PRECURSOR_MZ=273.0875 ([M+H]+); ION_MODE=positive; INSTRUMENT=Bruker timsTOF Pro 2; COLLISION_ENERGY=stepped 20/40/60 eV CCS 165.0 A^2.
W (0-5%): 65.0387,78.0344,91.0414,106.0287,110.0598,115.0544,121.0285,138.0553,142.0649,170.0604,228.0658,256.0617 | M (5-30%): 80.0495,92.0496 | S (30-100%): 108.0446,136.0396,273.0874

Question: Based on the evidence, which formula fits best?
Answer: C14H12N2O4
Question: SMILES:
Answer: Cc1cc(=O)[nH]cc1C(=O)Nc1ccc2c(c1)OCO2
